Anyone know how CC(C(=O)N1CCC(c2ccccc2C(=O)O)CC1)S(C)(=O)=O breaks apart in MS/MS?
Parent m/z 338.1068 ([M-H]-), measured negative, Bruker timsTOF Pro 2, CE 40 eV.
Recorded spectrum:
[63.963,0.19] O2S-
[78.987,1.00] CH3O2S-
[84.045,0.04] C4H6NO-
[91.994,0.20] C2H4O2S-
[107.018,0.85] C3H7O2S-
[132.996,0.07] C4H5O3S-
[158.097,0.06] C11H12N-
[160.112,0.15] C11H14N-
[202.124,0.59] C13H16NO-
[204.103,0.16] C12H14NO2-
[216.139,0.07] C14H18NO-
[294.118,0.13] C15H20NO3S-
Collision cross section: 180.8
